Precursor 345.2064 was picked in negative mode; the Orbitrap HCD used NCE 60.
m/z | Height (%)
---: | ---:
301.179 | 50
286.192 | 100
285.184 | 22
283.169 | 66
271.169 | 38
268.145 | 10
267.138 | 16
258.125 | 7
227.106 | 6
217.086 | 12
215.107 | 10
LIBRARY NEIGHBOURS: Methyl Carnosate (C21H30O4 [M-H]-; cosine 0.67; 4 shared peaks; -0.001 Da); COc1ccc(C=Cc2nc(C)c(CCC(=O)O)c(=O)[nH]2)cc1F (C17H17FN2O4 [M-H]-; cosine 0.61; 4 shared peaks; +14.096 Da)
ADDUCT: [M-H]-
NEUTRAL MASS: 346.2144
FORMULA: C21H30O4
PRECURSOR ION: C21H29O4-
FRAGMENTS: 301.179 C19H25O3-, 286.192 C19H26O2-, 283.169 C19H23O2-
